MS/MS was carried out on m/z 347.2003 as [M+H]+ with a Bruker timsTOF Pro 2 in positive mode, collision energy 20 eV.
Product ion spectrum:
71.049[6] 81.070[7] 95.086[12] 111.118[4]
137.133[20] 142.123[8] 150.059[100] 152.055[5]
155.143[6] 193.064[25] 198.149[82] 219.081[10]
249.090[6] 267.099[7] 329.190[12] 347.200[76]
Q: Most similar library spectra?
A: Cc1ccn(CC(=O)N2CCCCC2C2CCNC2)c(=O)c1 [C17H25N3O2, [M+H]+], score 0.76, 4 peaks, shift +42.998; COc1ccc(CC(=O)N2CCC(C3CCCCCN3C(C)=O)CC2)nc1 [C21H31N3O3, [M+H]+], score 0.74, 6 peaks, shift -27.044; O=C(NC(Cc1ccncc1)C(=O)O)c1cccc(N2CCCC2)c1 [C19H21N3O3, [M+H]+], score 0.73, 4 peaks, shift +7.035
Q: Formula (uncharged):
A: C16H30N2O4S
Q: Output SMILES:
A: CCC(CC)C1CC(NC(=O)N2CCS(=O)(=O)CC2C)CCO1
